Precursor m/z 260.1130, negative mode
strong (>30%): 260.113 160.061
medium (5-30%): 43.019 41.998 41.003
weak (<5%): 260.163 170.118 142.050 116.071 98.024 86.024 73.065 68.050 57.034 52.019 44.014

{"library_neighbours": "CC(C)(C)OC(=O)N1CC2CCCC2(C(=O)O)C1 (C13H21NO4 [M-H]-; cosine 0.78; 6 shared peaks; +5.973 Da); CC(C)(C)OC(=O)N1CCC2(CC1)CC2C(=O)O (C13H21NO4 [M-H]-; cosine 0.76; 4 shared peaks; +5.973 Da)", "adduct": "[M-H]-", "formula": "C11H19NO6", "precursor_ion": "C11H18NO6-", "fragments": "160.061 C6H10NO4-; 142.050 C6H8NO3-; 43.019 C2H3O-; 41.998 CNO-; 41.003 C2HO-", "diagnostic_ions": "41.998 = cyanate", "smiles": "CC(C)(C)OC(=O)N1CC(CO)OC(C(=O)O)C1", "instrument": "Orbitrap ID-X, MSn scans merged into one pseudo-MS2", "collision_energy": "stepped or merged NCE 20/40/45/60"}
